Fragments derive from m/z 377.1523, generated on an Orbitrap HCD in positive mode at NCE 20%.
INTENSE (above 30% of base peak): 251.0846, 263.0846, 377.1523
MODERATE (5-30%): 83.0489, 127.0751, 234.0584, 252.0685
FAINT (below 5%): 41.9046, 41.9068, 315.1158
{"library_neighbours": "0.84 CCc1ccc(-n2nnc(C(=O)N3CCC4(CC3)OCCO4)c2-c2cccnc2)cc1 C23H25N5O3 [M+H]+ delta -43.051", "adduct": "[M+H]+", "formula": "C19H24N2O4S", "precursor_ion": "C19H25N2O4S+", "fragments": "263.0846 C13H15N2O2S+; 251.0846 C12H15N2O2S+; 234.0584 C12H12NO2S+", "groups": "amide, pyridine, piperidine, thiophene", "smiles": "CCCn1ccc2sc(C)c(C(=O)N3CCC4(CC3)OCCO4)c2c1=O", "name": "3-{1,4-DIOXA-8-AZASPIRO[4.5]DECANE-8-CARBONYL}-2-METHYL-5-PROPYL-4H,5H-THIENO[3,2-C]PYRIDIN-4-ONE"}
